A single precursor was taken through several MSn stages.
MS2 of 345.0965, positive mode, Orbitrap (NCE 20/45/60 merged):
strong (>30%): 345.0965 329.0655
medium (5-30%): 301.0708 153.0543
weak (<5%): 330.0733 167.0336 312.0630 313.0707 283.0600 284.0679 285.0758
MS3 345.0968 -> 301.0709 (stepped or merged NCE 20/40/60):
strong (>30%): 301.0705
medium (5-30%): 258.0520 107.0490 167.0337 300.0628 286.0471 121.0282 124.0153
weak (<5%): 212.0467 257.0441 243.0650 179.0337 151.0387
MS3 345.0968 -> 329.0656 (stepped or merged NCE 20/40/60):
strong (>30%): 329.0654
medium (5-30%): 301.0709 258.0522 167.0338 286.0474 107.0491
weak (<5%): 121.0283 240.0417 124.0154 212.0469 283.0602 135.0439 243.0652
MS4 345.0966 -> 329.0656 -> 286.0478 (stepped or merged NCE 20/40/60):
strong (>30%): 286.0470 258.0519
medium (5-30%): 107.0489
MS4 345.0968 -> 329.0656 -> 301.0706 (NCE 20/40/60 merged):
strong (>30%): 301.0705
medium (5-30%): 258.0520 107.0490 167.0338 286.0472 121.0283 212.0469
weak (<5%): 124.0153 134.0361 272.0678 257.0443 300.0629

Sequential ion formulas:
C18H17O7+ -(C2H4O)-> C16H13O6+
C18H17O7+ -(CH4)-> C17H13O7+ -(C2H3O)-> C15H10O6+
C18H17O7+ -(CH4)-> C17H13O7+ -(CO)-> C16H13O6+
adduct: [M+H]+
formula: C18H16O7
name: Quercetin 3',4',7-trimethyl ether
smiles: c1cc(-c2oc3cc(OC)cc(O)c3c(=O)c2O)cc(OC)c1OC
